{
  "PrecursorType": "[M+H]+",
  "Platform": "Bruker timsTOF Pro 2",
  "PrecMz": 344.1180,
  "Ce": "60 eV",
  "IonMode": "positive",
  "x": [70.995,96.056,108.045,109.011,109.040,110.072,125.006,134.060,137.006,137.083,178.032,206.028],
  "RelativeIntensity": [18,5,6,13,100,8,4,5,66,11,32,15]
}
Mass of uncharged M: 343.1103. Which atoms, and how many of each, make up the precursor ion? C16H18N5O2S+. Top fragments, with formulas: 206.028 C10H8NO2S+; 178.032 C9H8NOS+; 137.083 C6H9N4+; 110.072 C5H8N3+; 96.056 C4H6N3+. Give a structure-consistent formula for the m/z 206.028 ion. C10H8NO2S+. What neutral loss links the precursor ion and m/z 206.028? C6H10N4. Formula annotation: C16H17N5O2S. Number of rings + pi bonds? 11. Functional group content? amide, furan, thiazole. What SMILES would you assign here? Cc1ccc(-c2nc(C)c(C(=O)N3CCn4c(C)nnc4C3)s2)o1.
